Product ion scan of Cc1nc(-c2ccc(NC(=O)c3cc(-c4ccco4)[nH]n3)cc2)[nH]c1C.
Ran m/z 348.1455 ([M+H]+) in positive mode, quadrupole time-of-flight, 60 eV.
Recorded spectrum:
70.0653 (38), 106.0291 (21), 119.0607 (40, C7H7N2+), 145.0405 (30, C8H5N2O+), 160.0999 (24), 161.0353 (29, C8H5N2O2+), 188.1190 (58, C11H14N3+), 214.0981 (100, C12H12N3O+)
Ion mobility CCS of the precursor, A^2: 194.6
